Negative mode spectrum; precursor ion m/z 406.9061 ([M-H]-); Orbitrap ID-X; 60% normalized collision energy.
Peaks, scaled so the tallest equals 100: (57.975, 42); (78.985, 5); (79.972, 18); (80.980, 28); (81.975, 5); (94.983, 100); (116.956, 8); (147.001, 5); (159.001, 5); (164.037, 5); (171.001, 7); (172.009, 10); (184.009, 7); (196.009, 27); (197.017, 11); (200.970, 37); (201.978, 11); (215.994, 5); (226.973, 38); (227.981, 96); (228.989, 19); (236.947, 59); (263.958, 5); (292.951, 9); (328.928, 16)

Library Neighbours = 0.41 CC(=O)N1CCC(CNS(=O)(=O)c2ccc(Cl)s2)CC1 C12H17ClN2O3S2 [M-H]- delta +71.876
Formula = C12H9ClN2O4S4
Fragments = 328.928 C11H6ClN2O2S3-; 80.980 C4HS-; 79.972 C4S-
Name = 5-CHLORO-N-(2-METHANESULFONYL-1,3-BENZOTHIAZOL-6-YL)THIOPHENE-2-SULFONAMIDE
Smiles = CS(=O)(=O)c1nc2ccc(NS(=O)(=O)c3ccc(Cl)s3)cc2s1
